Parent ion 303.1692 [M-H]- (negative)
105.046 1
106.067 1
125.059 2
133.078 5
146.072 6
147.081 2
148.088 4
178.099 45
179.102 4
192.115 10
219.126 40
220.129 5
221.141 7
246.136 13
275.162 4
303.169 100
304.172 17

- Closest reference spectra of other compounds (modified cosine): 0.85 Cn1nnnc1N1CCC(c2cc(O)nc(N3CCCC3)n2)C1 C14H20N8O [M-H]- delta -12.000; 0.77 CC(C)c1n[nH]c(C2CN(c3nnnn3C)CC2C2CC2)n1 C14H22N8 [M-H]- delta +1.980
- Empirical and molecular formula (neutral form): C13H20N8O
- Formula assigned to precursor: C13H19N8O-
- Annotate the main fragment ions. 219.126 C11H15N4O-, 192.115 C10H14N3O-, 178.099 C9H12N3O-
- Ring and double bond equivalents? 8
- Which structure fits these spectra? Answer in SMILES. COCc1n[nH]c(C2CN(c3nnnn3C)CC2C2CC2)n1
- Which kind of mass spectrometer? Bruker timsTOF Pro 2
- Energy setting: 20/40/60 eV combined
- Collision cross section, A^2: 176.3
